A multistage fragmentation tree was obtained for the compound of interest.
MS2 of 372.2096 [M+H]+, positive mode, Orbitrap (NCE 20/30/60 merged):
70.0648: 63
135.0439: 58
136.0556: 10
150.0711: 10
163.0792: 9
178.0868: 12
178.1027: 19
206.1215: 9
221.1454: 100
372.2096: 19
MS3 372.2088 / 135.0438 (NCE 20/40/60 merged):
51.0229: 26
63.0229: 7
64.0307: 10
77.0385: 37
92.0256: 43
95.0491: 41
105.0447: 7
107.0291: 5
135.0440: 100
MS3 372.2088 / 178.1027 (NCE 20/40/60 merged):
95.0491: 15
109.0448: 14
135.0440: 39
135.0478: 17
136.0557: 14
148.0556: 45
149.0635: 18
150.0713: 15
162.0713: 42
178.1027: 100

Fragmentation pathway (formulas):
C21H27FN3O2+, minus C13H20FN3 gives C8H7O2+
C21H27FN3O2+, minus C10H14N2O2 gives C11H13FN+
Formula	C21H26FN3O2
Smiles	COc1ccccc1C(=O)NC(C)c1cc(F)ccc1N1CCN(C)CC1
